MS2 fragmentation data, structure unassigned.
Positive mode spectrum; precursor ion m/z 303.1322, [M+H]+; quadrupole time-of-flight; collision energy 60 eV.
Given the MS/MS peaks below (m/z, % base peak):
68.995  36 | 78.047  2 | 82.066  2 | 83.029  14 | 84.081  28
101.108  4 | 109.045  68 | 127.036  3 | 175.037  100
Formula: C14H17F3N2O2
Smiles: NCC1CCN(C(=O)Cc2ccc(OC(F)(F)F)cc2)C1
